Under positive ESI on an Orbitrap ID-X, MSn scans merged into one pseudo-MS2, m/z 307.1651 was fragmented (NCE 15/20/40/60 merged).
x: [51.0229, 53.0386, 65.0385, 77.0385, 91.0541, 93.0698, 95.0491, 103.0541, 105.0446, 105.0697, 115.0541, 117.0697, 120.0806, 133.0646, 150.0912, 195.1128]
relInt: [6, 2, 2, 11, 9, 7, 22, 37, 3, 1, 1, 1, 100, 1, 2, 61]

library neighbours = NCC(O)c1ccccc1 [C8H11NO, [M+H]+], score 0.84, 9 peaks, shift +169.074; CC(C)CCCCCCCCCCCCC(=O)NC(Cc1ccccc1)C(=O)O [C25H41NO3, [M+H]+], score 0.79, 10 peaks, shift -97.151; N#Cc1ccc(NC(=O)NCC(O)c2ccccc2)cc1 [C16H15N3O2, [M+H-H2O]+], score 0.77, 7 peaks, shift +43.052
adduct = [M+H]+
formula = C16H22N2O4
fragments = 195.1128 C10H15N2O2+; 120.0806 C8H10N+; 103.0541 C8H7+; 95.0491 C6H7O+; 77.0385 C6H5+
diagnostic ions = 91.0541 = benzyl/tropylium, 77.0385 = phenyl
smiles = NC(=O)C(O)C(Cc1ccccc1)NC(=O)OC1CCCC1
